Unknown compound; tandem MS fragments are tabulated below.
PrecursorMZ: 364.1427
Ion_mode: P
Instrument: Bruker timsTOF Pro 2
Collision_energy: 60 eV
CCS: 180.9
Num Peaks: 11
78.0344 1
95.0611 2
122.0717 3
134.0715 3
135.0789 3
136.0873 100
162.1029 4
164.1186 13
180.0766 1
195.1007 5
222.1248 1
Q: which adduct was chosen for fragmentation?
[M+H]+
Calc. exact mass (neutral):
363.1350
Looking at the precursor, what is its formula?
C18H23ClN3O3+
Peak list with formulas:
164.1186 C9H14N3+; 162.1029 C9H12N3+; 136.0873 C7H10N3+
Interpret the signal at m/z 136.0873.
C7H10N3+
Which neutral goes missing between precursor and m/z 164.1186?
C9H9ClO3
Which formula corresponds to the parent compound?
C18H22ClN3O3
RDBE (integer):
9
Anyone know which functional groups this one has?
ester; methoxy; benzene ring; aryl chloride
Molecule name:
methyl 3-[3-(4-chloro-2-methylphenoxy)propyl]-5H,6H,7H,8H-[1,2,4]triazolo[4,3-a]pyridine-6-carboxylate
Suggested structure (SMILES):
COC(=O)C1CCc2nnc(CCCOc3ccc(Cl)cc3C)n2C1
